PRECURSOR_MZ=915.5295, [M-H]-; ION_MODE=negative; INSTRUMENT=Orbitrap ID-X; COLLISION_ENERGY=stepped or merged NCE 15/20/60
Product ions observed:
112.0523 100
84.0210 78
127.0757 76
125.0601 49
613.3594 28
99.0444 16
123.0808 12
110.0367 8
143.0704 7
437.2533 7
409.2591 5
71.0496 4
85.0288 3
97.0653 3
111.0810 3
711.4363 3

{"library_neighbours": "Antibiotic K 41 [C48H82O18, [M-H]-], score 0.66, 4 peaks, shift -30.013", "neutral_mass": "916.5396", "formula": "C47H80O17", "fragments": "127.0757 C7H11O2-, 125.0601 C7H9O2-, 112.0523 C6H8O2-, 99.0444 C5H7O2-, 84.0210 C4H4O2-", "class": "Organic oxygen compounds > Organooxygen compounds", "name": "Maduramicin", "smiles": "COC1CC(OC2CC(C3OC(C)(O)C(C)CC3C)OC2C2(C)CCC(C3(C)CCC4(CC(O)C(C)C(C(C)C5OC(O)(CC(=O)O)C(C)C(OC)C5OC)O4)O3)O2)OC(C)C1OC", "main_genus": "Actinomadura"}
